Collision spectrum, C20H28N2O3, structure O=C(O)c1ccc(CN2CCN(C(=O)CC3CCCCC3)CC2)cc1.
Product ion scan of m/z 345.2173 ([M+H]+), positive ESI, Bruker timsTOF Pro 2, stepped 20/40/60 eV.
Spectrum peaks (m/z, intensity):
{"mzs": [77.0388,85.0761,97.1015,107.0494,125.0963,135.0446,178.0874,203.1183,219.1128,221.1291,302.1753,345.2180], "intensities": [2.4,11.3,17.6,29.2,3.9,62.5,2.3,5.6,2.6,100.0,4.5,72.1]}
CCS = 198.3
